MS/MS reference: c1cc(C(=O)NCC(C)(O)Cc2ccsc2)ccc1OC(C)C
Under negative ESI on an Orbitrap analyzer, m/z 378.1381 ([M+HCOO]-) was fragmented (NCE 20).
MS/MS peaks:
44.998(100)
61.988(13)
234.113(22) <C13H16NO3->
332.132(33) <C18H22NO3S->
